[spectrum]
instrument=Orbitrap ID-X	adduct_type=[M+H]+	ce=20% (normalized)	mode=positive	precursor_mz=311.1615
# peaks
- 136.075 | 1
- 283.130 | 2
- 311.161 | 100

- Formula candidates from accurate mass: C16H18N6O (0.0 ppm), C8H20ClFN10 (-0.9 ppm), C15H28ClFOS (+2.8 ppm), C13H19FN6O2 (-3.6 ppm), C15H22N2O5 (+4.4 ppm); 17 CHNOPSFCl formulas within 5 ppm
- Which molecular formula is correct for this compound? C16H18N6O
- Substructures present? pyridine; imidazole; pyrimidine
- Tentative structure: CCOc1ccc(CNc2cc(-n3ccnc3C)ncn2)cn1
